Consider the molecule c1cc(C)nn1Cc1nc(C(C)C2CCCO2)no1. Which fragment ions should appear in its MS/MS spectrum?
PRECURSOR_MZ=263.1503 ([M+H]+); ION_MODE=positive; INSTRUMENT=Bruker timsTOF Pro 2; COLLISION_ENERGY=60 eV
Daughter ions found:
DOMINANT (> 30 %): 95.061
INTERMEDIATE (5–30 %): 68.050 66.034 78.034 82.029 77.039 79.054
MINOR (≤ 5 %): 81.070 65.039 106.065 94.066 83.061 67.054
Ion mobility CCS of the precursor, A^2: 158.2
